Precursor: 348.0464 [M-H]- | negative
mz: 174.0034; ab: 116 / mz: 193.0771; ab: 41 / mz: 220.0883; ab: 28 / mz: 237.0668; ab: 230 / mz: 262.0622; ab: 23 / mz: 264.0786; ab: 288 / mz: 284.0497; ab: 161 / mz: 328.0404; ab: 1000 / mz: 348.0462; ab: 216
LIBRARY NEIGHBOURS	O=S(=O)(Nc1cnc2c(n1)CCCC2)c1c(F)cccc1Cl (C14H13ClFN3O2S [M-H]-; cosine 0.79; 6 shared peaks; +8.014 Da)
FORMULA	C15H12FN3O4S
FRAGMENTS	328.0404 C15H10N3O4S-, 284.0497 C14H10N3O2S-, 174.0034 C6H5FNO2S-
GROUPS	carboxylic acid, sulfonamide, benzene ring, imidazole, aryl fluoride
SMILES	O=C(O)c1ccc2[nH]c(CNS(=O)(=O)c3ccccc3F)nc2c1
INSTRUMENT	Bruker timsTOF Pro 2
COLLISION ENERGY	20 eV
CCS	168.5
